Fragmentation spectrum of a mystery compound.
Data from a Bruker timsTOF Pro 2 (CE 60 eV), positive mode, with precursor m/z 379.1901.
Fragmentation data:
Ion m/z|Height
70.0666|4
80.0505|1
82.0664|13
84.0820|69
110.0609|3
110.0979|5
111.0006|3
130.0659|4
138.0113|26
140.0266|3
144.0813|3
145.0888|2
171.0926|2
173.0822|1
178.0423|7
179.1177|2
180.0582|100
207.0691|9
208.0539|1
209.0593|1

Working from [M+H]+: M = 379.1901 - 1.0073 = 378.1828 Da.
Within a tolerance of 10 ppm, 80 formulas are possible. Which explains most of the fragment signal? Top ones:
C19H27ClN4O2 +1.5 ppm, 100%
C18H27N4O3P +2.0 ppm, 100%
C17H23FN6O3 +3.3 ppm, 100%
The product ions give C19H27ClN4O2 and C18H27N4O3P the same support; formula: C19H27ClN4O2 (+1.5 ppm, RDBE 8).
With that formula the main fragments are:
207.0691 C11H12ClN2+, loss of C8H16N2O2
180.0582 C10H11ClN+, loss of C9H17N3O2
178.0423 C10H9ClN+, loss of C9H19N3O2
138.0113 C7H5ClN+, loss of C12H23N3O2
130.0659 C9H8N+, loss of C10H20ClN3O2
110.0979 C7H12N+, loss of C12H16ClN3O2
84.0820 C5H10N+, loss of C14H18ClN3O2; tetrahydropyridinium (piperidine type)
82.0664 C5H8N+, loss of C14H20ClN3O2
70.0666 C4H8N+, loss of C15H20ClN3O2
We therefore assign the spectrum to CCNC(=O)N1CCC(NC2CCCN(c3ccccc3Cl)C2=O)CC1, a compound of formula C19H27ClN4O2.
